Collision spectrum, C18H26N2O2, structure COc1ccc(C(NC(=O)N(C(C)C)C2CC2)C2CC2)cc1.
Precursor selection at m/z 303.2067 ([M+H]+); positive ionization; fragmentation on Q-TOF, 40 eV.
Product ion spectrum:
S (above 30% of base peak): m/z 161.0968, 146.0735
M (5-30%): m/z 121.0660, 91.0556, 129.0710, 107.0501, 119.0504, 105.0710, 131.0501, 133.0658, 131.0862, 128.0630
CCS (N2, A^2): 250.1
